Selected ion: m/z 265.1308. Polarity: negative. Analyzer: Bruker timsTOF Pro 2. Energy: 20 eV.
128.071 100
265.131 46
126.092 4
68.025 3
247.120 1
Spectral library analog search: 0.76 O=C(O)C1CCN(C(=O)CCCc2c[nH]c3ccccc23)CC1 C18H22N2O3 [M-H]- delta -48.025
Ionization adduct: [M-H]-
Neutral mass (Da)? 266.1379
Formula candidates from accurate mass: C12H18N4O3 (+0.7 ppm), C9H19FN4O4 (-3.6 ppm), C10H23N2O4P (-5.5 ppm), C11H22O7 (+5.7 ppm), C10H17F3N4O (+9.9 ppm); 12 CHNOPSFCl formulas within 10 ppm
Proposed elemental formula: C12H18N4O3
Give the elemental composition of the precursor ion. C12H17N4O3-
Fragmentation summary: 128.071 C6H10NO2-; 126.092 C7H12NO-; 68.025 C2H2N3-
Deduced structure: O=C(O)C1CCCCN1C(=O)CCCn1cncn1
Which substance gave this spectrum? 1-[4-(1H-1,2,4-triazol-1-yl)butanoyl]piperidine-2-carboxylic acid
